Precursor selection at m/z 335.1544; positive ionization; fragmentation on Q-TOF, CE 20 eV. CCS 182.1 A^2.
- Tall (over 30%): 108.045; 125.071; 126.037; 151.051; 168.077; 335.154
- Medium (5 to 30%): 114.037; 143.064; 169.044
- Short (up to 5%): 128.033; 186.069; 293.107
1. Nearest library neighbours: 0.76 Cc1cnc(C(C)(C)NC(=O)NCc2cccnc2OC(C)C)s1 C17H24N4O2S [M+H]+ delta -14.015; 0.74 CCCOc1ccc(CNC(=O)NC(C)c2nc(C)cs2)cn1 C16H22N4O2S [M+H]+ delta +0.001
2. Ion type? [M+H]+
3. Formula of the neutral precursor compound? C16H22N4O2S
4. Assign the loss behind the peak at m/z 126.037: C10H15N3O2
5. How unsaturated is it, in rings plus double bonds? 8
6. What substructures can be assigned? urea; pyridine; thiazole
7. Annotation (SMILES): CCCOc1ncccc1CNC(=O)NCc1sc(C)nc1C
